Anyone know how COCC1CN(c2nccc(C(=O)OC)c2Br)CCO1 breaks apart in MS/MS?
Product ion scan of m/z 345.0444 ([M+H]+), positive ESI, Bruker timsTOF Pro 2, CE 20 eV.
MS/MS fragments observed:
- major [30-100%]: 256.9928 [C9H10BrN2O2+] 313.0188 [C12H14BrN2O3+] 345.0442 [C13H18BrN2O4+]
- moderate [5-30%]: 221.0922 [C11H13N2O3+] 287.0030 [C10H12BrN2O3+]
- minor [0-5%]: 266.1264 [C13H18N2O4+] 268.9929 [C10H10BrN2O2+] 271.0075 [C10H12BrN2O2+]
CCS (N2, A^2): 163.5
